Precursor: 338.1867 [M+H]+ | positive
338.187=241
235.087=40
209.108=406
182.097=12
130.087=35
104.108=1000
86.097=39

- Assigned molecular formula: C20H23N3O2
- Which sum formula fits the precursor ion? C20H24N3O2+
- For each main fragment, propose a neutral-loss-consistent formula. 235.087 C15H11N2O+, 209.108 C14H13N2+, 104.108 C5H14NO+
- What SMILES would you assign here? CCN(C(=O)Nc1c(-c2ccccc2)[nH]c2ccccc12)C(C)CO
- Instrument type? Bruker timsTOF Pro 2
- Collision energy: 20 eV
- Collision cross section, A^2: 180.7
